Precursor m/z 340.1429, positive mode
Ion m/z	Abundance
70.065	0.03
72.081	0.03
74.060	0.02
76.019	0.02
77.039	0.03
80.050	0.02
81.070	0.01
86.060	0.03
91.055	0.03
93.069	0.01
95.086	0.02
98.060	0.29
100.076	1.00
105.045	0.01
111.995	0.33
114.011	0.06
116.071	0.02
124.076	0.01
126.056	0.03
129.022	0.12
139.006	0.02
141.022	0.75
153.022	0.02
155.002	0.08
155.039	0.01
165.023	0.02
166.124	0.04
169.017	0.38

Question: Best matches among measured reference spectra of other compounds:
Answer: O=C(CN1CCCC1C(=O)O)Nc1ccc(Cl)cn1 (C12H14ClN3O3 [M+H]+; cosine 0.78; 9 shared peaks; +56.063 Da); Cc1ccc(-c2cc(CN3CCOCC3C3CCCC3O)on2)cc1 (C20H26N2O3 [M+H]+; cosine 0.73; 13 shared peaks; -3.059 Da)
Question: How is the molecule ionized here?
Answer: [M+H]+
Question: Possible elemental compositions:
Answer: C16H22ClN3O3 (+1.9 ppm), C8H20F3N5O6 (-2.8 ppm), C14H26FNO3S2 (+5.3 ppm), C10H22F4N3O3P (+6.3 ppm), C17H17N5O3 (+7.3 ppm); 52 CHNOPSFCl formulas within 10 ppm
Question: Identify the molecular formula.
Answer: C16H22ClN3O3
Question: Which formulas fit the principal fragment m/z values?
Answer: 169.017 C7H6ClN2O+, 141.022 C6H6ClN2+, 100.076 C5H10NO+
Question: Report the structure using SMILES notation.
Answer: O=C(CN1CCOCC1C1CCCC1O)Nc1ccc(Cl)cn1
Question: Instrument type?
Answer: Bruker timsTOF Pro 2
Question: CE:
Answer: 60 eV
Question: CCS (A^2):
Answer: 180.9
